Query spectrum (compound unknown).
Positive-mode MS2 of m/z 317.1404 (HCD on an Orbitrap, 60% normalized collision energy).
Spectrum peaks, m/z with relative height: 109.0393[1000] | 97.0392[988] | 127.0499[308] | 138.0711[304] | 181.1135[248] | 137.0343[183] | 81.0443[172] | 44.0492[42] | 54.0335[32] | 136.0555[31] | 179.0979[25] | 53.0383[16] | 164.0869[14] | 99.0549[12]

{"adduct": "[M+H]+", "neutral_mass": "316.1336", "precursor_ion": "C16H18FN4O2+", "fragments": "181.1135 C10H14FN2+; 138.0711 C8H9FN+; 137.0343 C6H5N2O2+; 109.0393 C5H5N2O+; 97.0392 C4H5N2O+", "formula": "C16H17FN4O2", "rdbe": "10", "groups": "amide; aniline nitrogen; benzene ring; piperazine; aryl fluoride", "smiles": "c1cc(N2CCN(C(=O)Cn3ncccc3=O)CC2)ccc1F"}
